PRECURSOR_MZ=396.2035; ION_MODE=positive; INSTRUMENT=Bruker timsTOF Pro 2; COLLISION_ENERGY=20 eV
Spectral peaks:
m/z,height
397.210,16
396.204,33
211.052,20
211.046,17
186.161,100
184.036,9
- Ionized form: [M+H]+
- Neutral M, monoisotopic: 395.1957
- Candidate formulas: C15H30ClF4N3O2 (-0.1 ppm), C21H25N5O3 (+1.2 ppm), C18H26FN5O4 (-1.7 ppm), C10H28ClF2N9O3 (-2.4 ppm); 61 CHNOPSFCl formulas within 10 ppm
- Chemical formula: C21H25N5O3
- Major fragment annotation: 186.161 C9H20N3O+
- DBE: 12
- What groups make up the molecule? amide, tertiary amine, benzene ring, piperazine, furan, pyrazole
- Compound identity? 2-{4-[3-(1-benzofuran-2-yl)-1H-pyrazole-4-carbonyl]piperazin-1-yl}-N-(propan-2-yl)acetamide
- In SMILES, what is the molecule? CC(C)NC(=O)CN1CCN(C(=O)c2c[nH]nc2-c2cc3ccccc3o2)CC1
